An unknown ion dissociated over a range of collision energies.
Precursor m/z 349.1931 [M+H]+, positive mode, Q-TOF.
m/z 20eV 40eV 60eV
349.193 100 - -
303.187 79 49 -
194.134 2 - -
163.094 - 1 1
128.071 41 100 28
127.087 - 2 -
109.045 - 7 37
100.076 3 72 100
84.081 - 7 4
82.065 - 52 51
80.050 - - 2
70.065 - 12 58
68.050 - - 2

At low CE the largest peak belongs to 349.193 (C19H26FN2O3+); by high CE, 100.076 (C5H10NO+) is largest.
Annotate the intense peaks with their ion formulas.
303.187 C18H24FN2O+; 128.071 C6H10NO2+; 109.045 C7H6F+; 100.076 C5H10NO+; 82.065 C5H8N+; 70.065 C4H8N+
Assigned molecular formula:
C19H25FN2O3
Connectivity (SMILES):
O=C(CN1CCCC1C(=O)O)NCC1(c2ccc(F)cc2)CCCC1
